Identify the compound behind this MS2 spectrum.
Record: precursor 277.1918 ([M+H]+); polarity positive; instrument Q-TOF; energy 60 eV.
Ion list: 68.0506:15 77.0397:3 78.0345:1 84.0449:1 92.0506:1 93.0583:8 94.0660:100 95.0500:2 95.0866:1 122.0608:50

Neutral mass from [M+H]+: 277.1918 - 1.0073 = 276.1845 Da.
10 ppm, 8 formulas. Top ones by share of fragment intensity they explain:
C9H24N8S +0.2 ppm, 97%
C13H25FN2O3 -1.4 ppm, 100%
C16H24N2O2 +2.7 ppm, 100%
C11H25ClN6 +5.8 ppm, 37%
C9H21FN8O +8.3 ppm, 73%
Rather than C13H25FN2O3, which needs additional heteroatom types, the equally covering C16H24N2O2 is selected (+2.7 ppm, RDBE 6).
My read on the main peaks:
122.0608 C7H8NO+, loss of C9H17NO
94.0660 C6H8N+, loss of C10H17NO2
93.0583 C6H7N+, loss of C10H18NO2
68.0506 C4H6N+, loss of C12H19NO2
Product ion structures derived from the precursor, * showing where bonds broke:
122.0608 *Cc1cnc(C2CC2)o1
Identified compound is 2-({bicyclo[2.2.1]heptan-2-yl}[(2-cyclopropyl-1,3-oxazol-5-yl)methyl]amino)ethan-1-ol; C16H24N2O2; C12CCC(C1)CC2N(CCO)Cc1cnc(C2CC2)o1
